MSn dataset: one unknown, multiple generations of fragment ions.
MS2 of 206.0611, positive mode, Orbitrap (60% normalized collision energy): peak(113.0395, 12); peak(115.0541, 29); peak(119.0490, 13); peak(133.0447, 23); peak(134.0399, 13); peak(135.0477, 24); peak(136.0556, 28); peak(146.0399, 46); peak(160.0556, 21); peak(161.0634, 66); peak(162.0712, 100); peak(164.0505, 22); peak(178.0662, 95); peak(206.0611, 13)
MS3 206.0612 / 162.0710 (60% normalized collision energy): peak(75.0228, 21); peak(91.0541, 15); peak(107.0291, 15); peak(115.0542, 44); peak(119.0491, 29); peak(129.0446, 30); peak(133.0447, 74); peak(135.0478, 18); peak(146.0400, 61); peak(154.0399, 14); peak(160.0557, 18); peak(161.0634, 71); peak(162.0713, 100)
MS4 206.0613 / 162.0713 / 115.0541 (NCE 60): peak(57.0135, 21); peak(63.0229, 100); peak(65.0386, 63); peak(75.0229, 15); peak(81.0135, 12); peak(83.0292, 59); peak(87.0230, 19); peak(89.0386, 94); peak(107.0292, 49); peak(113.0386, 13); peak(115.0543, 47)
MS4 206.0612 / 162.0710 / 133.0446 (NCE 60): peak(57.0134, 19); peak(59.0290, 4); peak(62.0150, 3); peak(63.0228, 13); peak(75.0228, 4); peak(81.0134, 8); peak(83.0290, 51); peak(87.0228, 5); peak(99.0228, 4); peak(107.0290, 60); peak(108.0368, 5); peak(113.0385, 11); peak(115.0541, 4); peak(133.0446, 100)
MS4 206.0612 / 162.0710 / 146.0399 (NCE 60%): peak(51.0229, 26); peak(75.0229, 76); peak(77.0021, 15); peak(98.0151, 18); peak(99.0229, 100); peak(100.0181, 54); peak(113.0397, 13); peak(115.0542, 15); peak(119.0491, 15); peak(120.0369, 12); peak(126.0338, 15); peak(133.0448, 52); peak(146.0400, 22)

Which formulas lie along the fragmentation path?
C11H9FNO2+, minus CO2 gives C10H9FN+, minus CH2FN gives C9H7+
C11H9FNO2+, minus CO2 gives C10H9FN+, minus CH3N gives C9H6F+
C11H9FNO2+, minus CO2 gives C10H9FN+, minus CH4 gives C9H5FN+
{"adduct": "[M+H]+", "formula": "C11H8FNO2", "smiles": "Cc1cc(C(=O)O)c2ccc(F)cc2n1"}
